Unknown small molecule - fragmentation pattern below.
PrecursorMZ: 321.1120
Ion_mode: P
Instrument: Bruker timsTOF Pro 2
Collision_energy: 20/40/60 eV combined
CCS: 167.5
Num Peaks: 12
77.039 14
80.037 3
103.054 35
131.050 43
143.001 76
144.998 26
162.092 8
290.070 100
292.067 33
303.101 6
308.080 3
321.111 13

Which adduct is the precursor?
[M+H]+
So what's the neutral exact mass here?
320.1040
Which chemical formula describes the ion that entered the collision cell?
C15H18ClN4O2+
Peak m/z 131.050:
C9H7O+
Losses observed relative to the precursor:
CH5N (methylamine) to 290.070
Which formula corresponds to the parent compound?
C15H17ClN4O2
Any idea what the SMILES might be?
CNC(=O)c1cccc(CCNC(=O)c2nn(C)cc2Cl)c1
